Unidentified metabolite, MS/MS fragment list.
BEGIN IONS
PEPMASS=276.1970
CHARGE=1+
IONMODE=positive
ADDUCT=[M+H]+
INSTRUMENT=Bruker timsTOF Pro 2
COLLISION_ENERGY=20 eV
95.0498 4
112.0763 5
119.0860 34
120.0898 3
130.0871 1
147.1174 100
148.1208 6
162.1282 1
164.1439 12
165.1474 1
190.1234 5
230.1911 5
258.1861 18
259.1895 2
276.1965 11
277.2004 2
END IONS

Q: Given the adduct [M+H]+, what is the neutral mass? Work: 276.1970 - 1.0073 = 275.1897 Da.
10 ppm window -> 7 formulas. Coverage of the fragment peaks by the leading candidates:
C17H25NO2 +4.3 ppm, 93%
C12H26ClN5 +7.4 ppm, 3%
C12H23F2N5 -8.8 ppm, 8%
C10H22FN7O +9.9 ppm, 64%
C17H25NO2 accounts for m/z 230.1911 as C16H24N+, something the runner-up C10H22FN7O cannot do.
Highest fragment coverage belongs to C17H25NO2, which deviates by +4.3 ppm and has RDBE 6.
My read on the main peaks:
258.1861 C17H24NO+, loss of water (H2O)
164.1439 C11H18N+, loss of C6H8O2
147.1174 C11H15+, loss of C6H11NO2
119.0860 C9H11+, loss of C8H15NO2
112.0763 C6H10NO+, loss of C11H16O
Q: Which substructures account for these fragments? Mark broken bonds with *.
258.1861 *C1(C(=O)NC(C)Cc2cc(C)cc(C)c2)CCCC1
164.1439 *NC(C)Cc1cc(C)cc(C)c1
147.1174 *C(C)Cc1cc(C)cc(C)c1
119.0860 *Cc1cc(C)cc(C)c1
Correct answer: Cc1cc(C)cc(CC(C)NC(=O)C2(O)CCCC2)c1 with formula C17H25NO2
Because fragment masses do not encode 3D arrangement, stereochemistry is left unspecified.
